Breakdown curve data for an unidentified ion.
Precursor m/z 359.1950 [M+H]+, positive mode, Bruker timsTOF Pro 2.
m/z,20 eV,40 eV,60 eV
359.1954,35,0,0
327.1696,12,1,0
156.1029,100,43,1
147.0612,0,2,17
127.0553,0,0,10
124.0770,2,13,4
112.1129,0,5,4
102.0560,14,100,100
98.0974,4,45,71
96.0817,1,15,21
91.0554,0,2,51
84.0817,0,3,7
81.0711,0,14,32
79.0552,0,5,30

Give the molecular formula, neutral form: C18H25F3N2O2. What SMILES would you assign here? COC1CCCN(C(=O)NCC(Cc2ccccc2)C(F)(F)F)CC1. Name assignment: N-(2-benzyl-3,3,3-trifluoropropyl)-4-methoxyazepane-1-carboxamide.
